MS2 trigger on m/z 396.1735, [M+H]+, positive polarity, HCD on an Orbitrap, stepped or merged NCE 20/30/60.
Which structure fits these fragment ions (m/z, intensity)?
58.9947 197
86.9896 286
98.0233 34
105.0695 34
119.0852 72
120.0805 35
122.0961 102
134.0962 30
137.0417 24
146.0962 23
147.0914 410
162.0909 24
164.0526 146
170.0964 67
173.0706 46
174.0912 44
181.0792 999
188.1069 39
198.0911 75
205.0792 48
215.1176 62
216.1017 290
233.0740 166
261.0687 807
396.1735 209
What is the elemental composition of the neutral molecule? C22H25N3O2S. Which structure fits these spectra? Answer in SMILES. Cc1cc(C)c(NC(=O)CC2SC(Nc3ccc(C)c(C)c3)=NC2=O)c(C)c1.
